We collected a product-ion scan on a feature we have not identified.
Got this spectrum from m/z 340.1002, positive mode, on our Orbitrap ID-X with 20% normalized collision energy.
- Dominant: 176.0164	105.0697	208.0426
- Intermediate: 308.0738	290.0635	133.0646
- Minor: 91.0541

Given [M+H]+, one obtains M = 340.1002 - 1.0073 = 339.0929 Da.
Formula: C19H17NO3S, 0.0 ppm, RDBE 12 (one of 37 candidates at 5 ppm).
Consistent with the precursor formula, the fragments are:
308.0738 C18H14NO2S+, loss of methanol (CH4O)
290.0635 C18H12NOS+, loss of CH6O2
208.0426 C10H10NO2S+, loss of C9H8O
176.0164 C9H6NOS+, loss of C10H12O2
133.0646 C9H9O+, loss of C10H9NO2S
105.0697 C8H9+, loss of C11H9NO3S
Matched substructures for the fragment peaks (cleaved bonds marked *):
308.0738 *C(=O)c1sc2ccccc2c1NC(=O)CCc1ccccc1
208.0426 *Nc1c(C(=O)OC)sc2ccccc12
133.0646 *C(=O)CCc1ccccc1
105.0697 *CCc1ccccc1
Confirmed: COC(=O)c1sc2ccccc2c1NC(=O)CCc1ccccc1 (C19H17NO3S).
